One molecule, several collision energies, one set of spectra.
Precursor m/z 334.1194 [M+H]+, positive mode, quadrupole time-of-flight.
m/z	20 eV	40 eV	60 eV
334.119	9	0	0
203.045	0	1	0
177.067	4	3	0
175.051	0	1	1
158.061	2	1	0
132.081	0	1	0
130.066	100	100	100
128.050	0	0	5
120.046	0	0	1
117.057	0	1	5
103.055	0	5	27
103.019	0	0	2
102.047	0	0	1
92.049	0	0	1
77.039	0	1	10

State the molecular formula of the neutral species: C19H15N3O3
Structure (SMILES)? CN1C(=O)c2ccc(NC(=O)Cc3c[nH]c4ccccc34)cc2C1=O
